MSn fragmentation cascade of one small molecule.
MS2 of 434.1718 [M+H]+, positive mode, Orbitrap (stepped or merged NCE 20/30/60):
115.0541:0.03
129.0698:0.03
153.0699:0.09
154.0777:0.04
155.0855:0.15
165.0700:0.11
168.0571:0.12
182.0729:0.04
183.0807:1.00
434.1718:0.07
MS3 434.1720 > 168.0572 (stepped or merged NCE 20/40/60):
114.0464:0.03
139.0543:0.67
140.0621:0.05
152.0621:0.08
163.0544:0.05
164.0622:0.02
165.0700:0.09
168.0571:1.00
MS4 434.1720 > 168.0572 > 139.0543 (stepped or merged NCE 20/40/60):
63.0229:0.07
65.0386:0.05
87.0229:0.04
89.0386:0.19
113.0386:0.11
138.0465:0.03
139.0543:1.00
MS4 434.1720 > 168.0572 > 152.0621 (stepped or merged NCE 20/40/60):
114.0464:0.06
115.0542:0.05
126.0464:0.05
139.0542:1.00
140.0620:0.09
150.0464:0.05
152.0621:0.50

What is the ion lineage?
C24H24N3O5+ -(C12H16N3O4)-> C12H8O+ -(CHO)-> C11H7+
C24H24N3O5+ -(C12H16N3O4)-> C12H8O+ -(O)-> C12H8+
1. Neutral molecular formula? C24H23N3O5
2. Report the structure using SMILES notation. O=C(Oc1ccc([N+](=O)[O-])cc1)N1CCN(Cc2cccc(Oc3ccccc3)c2)CC1
